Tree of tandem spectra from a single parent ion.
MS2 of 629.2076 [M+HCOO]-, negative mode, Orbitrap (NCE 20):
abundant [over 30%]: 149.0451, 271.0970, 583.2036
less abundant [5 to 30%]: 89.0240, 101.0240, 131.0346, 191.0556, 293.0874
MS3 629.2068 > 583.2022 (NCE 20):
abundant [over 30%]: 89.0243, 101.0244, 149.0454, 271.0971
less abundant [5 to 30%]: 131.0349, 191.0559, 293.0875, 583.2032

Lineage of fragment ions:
C28H37O16- -(CH2O2)-> C27H35O14-
From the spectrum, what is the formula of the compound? C27H36O14. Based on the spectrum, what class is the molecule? Organoheterocyclic compounds > Benzopyrans. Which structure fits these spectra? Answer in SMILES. COc1c2c(cc3oc(C)cc(=O)c13)OC(C(C)(C)OC1OC(COC3OCC(O)(CO)C3O)C(O)C(O)C1O)C2.
